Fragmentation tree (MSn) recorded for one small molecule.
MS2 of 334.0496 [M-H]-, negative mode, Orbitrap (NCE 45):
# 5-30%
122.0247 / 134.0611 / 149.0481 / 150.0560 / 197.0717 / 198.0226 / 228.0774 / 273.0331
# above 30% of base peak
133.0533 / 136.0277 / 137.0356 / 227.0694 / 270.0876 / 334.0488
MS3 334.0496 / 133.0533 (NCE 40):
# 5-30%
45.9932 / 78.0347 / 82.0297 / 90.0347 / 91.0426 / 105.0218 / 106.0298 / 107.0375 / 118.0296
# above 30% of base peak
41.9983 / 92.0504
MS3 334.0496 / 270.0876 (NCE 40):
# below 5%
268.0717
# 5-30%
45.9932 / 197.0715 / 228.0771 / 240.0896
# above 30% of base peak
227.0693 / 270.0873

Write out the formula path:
C14H12N3O5S-, minus C6H5N2O4S gives C8H7NO-
1. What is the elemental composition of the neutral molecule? C14H13N3O5S
2. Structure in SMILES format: c1(S(=O)(=O)Nc2ccc([N+](=O)[O-])cc2)ccc(NC(C)=O)cc1
3. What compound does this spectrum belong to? sulfanitran
